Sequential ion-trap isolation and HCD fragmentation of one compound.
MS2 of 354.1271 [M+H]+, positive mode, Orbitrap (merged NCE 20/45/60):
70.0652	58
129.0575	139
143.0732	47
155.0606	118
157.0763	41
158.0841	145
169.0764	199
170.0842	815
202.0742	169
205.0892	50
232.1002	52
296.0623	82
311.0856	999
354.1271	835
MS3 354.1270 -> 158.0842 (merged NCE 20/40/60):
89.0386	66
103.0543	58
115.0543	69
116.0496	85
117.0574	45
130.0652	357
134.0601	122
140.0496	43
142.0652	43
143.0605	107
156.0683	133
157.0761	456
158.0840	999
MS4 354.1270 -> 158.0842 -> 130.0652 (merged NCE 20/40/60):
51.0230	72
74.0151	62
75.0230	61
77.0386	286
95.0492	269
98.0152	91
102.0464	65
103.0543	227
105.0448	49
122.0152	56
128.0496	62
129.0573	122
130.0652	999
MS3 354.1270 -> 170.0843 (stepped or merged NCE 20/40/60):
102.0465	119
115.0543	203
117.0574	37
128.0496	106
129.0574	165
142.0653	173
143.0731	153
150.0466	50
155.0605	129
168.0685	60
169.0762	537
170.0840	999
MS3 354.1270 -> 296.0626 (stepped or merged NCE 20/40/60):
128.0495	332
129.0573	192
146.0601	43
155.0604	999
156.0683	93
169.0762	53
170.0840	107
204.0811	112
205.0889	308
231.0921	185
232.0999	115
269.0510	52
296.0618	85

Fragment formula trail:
C19H20N3O2S+ -(C9H10NO2S)-> C10H10N2+ -(CH2N)-> C9H8N+
C19H20N3O2S+ -(C8H10NO2S)-> C11H10N2+
C19H20N3O2S+ -(C3H8N)-> C16H12N2O2S+
1. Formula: C19H19N3O2S
2. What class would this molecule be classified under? Diazinanes / Piperazines
3. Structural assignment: O=S(=O)(c1ccccc1)c1cnc2c(N3CCNCC3)cccc2c1
4. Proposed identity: Intepirdine
